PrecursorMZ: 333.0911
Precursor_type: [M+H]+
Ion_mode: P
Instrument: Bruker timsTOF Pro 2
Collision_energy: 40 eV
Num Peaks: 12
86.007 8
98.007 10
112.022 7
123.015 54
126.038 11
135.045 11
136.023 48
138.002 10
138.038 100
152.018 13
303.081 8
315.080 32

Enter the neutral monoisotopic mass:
332.0831
Ion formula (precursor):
C16H17N2O4S+
Can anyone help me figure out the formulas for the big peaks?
315.080 C16H15N2O3S+; 152.018 C7H6NOS+; 138.038 C7H8NS+; 138.002 C6H4NOS+; 136.023 C7H6NS+; 135.045 C8H7O2+; 126.038 C6H8NS+; 123.015 C6H5NS+
Can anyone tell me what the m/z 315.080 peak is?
C16H15N2O3S+
Suggest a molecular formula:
C16H16N2O4S
Write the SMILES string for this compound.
Cc1cc(NC(=O)c2cnc(C3CCCO3)s2)ccc1C(=O)O
